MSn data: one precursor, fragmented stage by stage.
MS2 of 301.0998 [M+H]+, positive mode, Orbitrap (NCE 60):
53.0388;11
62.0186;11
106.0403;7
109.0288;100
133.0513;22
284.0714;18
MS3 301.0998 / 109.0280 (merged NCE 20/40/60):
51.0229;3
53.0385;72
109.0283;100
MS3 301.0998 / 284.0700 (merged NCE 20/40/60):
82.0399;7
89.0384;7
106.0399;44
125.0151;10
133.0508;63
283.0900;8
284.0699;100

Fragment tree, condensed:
C16H17N2O2S+, minus C10H12N2S gives C6H5O2+
FORMULA: C16H16N2O2S
SMILES: Cc1ccc(C(=O)Nc2sc3c(c2C#N)CCC(C)C3)o1
